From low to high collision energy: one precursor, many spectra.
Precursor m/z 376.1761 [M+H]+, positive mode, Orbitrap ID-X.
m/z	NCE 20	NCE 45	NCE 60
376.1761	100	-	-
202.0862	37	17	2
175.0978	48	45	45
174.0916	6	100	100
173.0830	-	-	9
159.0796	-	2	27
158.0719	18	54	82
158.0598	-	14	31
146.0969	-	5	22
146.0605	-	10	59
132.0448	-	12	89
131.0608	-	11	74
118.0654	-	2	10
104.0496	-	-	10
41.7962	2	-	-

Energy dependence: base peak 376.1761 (C21H22N5O2+) at low CE -> 174.0916 (C11H12NO+) at high CE.
FRAGMENTS: 202.0862 C12H12NO2+; 175.0978 C9H11N4+; 174.0916 C11H12NO+; 158.0719 C9H8N3+; 158.0598 C10H8NO+; 146.0969 C10H12N+; 146.0605 C9H8NO+; 132.0448 C8H6NO+
FORMULA: C21H21N5O2
SMILES: O=C(CCC1Cc2ccccc2NC1=O)NCc1ccc(-n2ccnc2)nc1
